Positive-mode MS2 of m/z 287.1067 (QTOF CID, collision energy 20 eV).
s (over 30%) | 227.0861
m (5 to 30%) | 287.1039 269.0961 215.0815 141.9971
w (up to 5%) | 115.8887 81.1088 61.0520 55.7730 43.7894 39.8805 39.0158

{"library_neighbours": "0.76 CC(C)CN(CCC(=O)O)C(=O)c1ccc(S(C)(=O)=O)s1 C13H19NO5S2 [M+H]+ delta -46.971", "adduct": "[M+H]+", "candidate_formulas": "C12H18N2O4S (+2.4 ppm), C14H20Cl2N2 (-3.3 ppm), C17H15FO3 (-3.8 ppm), C13H19FN2S2 (+7.2 ppm); 40 CHNOPSFCl formulas within 10 ppm", "formula": "C12H18N2O4S", "precursor_ion": "C12H19N2O4S+", "fragments": "269.0961 C12H17N2O3S+, 227.0861 C10H15N2O2S+, 141.9971 C5H4NO2S+", "groups": "carboxylic acid, amide, methoxy", "smiles": "COc1cc(C(=O)N(CCC(=O)O)CC(C)C)sn1"}
